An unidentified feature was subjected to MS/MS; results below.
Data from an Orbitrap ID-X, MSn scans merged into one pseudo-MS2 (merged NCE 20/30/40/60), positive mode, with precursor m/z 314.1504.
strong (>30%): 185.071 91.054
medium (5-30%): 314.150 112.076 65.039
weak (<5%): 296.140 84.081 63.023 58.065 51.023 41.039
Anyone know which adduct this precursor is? [M+H]+
What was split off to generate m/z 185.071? C6H11NO2
Predicted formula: C17H19N3O3
DBE: 10
Functional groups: carboxylic acid, amide, benzene ring, piperidine, pyrazole
SMILES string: O=C(O)C1CCCN(C(=O)c2cnn(Cc3ccccc3)c2)C1
